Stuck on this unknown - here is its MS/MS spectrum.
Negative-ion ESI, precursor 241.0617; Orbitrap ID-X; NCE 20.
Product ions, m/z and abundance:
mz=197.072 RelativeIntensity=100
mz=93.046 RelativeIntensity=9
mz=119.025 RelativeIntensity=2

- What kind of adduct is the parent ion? [M-H]-
- Which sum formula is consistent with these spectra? C13H10N2O3
- Which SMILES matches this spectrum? O=C(O)c1ccccc1C(=O)Nc1ccccn1
